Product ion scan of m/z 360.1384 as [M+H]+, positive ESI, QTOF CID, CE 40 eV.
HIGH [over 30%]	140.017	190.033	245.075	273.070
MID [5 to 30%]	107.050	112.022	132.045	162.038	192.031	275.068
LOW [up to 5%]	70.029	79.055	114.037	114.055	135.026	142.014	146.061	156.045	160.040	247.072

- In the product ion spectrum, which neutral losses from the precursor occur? C4H9NO (morpholine) to 273.070
- Candidate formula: C18H21N3O3S
- SMILES: CCc1ncc(C(=O)Nc2ccc(C)c(C(=O)N3CCOCC3)c2)s1
